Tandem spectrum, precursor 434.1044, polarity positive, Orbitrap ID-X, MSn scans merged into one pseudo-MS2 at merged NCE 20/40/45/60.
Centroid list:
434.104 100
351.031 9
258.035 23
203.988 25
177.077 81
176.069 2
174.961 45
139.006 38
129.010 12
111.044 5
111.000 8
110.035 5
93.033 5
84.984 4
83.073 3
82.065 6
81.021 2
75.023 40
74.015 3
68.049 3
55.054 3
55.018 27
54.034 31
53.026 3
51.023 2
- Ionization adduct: [M+H]+
- what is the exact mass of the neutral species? 433.0975
- Molecular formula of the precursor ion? C19H21ClN5O3S+
- Major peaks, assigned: 177.077 C8H9N4O+; 174.961 C6H4ClO2S+; 75.023 C6H3+; 55.018 C3H3O+; 54.034 C3H4N+
- Propose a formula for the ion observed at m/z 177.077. C8H9N4O+
- Product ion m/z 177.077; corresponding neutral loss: C11H12ClNO2S
- Neutral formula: C19H20ClN5O3S
- Equivalents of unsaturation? 12
- Which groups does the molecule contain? sulfonamide; benzene ring; pyrrolidine; aryl chloride
- Output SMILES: O=S(=O)(c1ccccc1Cl)N1CCC(COc2ccc3nnc(C4CC4)n3n2)C1
- What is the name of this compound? 1-(2-chlorobenzenesulfonyl)-3-[({3-cyclopropyl-[1,2,4]triazolo[4,3-b]pyridazin-6-yl}oxy)methyl]pyrrolidine
